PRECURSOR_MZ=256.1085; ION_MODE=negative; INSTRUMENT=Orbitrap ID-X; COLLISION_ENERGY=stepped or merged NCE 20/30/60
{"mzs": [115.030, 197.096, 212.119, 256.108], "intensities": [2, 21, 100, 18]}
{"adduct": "[M-H]-", "candidate_formulas": "C11H19ClF3N (-0.1 ppm), C14H15N3O2 (-2.5 ppm), C9H15F4N3O (+2.5 ppm), C7H12FN9O (+3.5 ppm); 6 CHNOPSFCl formulas within 5 ppm", "formula": "C14H15N3O2", "groups": "carboxylic acid, pyridine, pyrazole", "smiles": "Cn1nc(C2CC2)c2c(C(=O)O)cc(C3CC3)nc21"}
